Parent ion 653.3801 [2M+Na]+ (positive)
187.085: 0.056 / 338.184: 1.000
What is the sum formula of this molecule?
C18H25N3O2
Q: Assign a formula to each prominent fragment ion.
338.184 C18H25N3NaO2+, 187.085 C9H12N2NaO+
Annotated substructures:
urea, pyridine, pyrrolidine
Structure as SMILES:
C1CCCCC12CC2NC(=O)N1CCC(Oc2ccccn2)C1
Instrument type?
Bruker timsTOF Pro 2
Energy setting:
20/40/60 eV combined
CCS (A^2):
257.4
